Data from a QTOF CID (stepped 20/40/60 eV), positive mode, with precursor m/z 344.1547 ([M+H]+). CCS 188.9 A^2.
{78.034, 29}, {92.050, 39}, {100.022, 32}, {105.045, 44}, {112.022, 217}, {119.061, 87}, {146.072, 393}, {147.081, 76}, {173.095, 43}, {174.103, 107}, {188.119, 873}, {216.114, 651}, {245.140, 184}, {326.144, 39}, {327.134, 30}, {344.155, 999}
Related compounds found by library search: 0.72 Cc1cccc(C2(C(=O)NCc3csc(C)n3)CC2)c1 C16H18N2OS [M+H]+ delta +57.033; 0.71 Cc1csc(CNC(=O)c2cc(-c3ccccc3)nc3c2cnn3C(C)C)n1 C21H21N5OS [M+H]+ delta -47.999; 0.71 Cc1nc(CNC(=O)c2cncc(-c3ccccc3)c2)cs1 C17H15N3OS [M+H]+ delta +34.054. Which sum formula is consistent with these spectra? C17H21N5OS. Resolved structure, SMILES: Cc1csc(CNC(=O)c2cc(C(C)C)nc3c2c(C)nn3C)n1.
